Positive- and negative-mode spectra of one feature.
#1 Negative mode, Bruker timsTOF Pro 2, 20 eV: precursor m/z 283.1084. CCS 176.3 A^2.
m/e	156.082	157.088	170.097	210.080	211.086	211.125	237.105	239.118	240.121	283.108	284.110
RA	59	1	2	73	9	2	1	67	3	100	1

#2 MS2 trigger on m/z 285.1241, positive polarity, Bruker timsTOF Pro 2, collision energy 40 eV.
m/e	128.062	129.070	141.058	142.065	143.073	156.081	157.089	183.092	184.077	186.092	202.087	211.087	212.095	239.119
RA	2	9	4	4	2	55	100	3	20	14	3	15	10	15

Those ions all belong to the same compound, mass 284.1157 from 283.1084 as [M-H]-; 284.1168 from 285.1241 as [M+H]+.
Which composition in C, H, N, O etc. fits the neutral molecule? C16H16N2O3
Which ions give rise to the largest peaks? from the [M+H]+ precursor, 239.119 C15H15N2O+; 211.087 C13H11N2O+; 184.077 C12H10NO+; 157.089 C11H11N+; 156.081 C11H10N+
Predicted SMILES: Cc1ccc2cc(C(=O)NC3(C(=O)O)CC3)c(C)nc2c1
